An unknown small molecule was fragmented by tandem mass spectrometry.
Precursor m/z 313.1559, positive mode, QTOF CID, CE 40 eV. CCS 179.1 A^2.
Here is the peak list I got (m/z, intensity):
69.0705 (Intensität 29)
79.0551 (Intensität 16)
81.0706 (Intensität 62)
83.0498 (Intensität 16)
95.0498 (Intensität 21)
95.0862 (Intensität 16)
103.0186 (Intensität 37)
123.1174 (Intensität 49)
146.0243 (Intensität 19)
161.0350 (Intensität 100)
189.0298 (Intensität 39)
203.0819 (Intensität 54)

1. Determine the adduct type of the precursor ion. [M+H]+
2. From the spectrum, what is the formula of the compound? C18H20N2O3
3. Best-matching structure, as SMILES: CC(C)=CC1C(C(=O)Nc2ccc3c(c2)C(=O)NC3=O)C1(C)C
